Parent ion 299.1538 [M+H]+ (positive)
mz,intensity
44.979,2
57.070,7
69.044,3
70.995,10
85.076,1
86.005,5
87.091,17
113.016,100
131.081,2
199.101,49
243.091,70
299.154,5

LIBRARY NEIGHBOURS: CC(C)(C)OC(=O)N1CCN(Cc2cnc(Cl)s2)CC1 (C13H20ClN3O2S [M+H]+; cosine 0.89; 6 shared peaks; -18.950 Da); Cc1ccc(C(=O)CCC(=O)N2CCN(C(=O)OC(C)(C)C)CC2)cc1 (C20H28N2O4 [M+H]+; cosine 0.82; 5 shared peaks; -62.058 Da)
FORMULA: C13H22N4O2S
DIAGNOSTIC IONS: 57.070 = butyl cation
SMILES: CC(C)(C)OC(=O)N1CCN(Cc2csc(N)n2)CC1
INSTRUMENT: Orbitrap ID-X
COLLISION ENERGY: merged NCE 15/20/30/60
